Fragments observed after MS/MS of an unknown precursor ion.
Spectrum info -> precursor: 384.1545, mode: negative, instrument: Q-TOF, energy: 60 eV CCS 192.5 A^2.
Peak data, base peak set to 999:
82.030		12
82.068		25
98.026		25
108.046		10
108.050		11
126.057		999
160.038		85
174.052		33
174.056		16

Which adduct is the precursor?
[M-H]-
What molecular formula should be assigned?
C18H22F3N3O3
Which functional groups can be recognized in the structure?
carboxylic acid, amide, tertiary amine, aniline nitrogen, benzene ring, piperazine, pyrrolidine
Which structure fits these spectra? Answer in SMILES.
O=C(O)C1CCCN1CC(=O)N1CCN(c2cccc(C(F)(F)F)c2)CC1
